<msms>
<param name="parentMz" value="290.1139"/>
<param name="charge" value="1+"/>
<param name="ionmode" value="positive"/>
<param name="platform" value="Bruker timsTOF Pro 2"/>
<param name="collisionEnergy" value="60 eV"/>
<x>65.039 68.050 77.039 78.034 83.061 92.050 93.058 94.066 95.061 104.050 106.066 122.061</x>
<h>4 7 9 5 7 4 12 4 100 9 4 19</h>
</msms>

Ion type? [M+H]+
Neutral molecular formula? C14H15N3O4
Elucidated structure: Cc1cnn(CC(=O)Nc2cccc(OCC(=O)O)c2)c1
